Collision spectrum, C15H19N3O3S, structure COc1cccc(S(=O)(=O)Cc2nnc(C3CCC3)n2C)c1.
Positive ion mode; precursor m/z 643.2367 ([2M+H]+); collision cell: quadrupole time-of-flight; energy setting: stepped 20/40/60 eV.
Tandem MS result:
-----
- 122.074 | 3
- 136.088 | 3
- 151.111 | 31
- 166.098 | 3
- 322.122 | 100
-----
CCS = 247.2
